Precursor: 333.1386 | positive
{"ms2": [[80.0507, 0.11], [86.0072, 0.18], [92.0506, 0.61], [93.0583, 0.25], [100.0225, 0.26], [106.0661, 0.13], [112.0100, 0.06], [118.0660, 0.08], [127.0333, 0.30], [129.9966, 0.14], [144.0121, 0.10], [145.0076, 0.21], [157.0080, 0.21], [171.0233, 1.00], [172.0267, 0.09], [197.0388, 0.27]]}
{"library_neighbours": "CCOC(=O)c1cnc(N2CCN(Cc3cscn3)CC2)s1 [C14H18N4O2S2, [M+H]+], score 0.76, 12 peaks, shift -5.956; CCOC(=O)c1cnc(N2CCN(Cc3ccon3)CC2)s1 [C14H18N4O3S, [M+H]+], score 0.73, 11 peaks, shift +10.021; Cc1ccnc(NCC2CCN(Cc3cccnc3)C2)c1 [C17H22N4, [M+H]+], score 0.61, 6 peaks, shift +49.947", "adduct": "[M+H]+", "formula": "C16H20N4O2S", "groups": "ester, tertiary amine, pyridine, piperazine, thiazole", "smiles": "CCOC(=O)c1cnc(N2CCN(Cc3ccccn3)CC2)s1", "instrument": "Bruker timsTOF Pro 2", "collision_energy": "60 eV", "ccs": "185.0"}
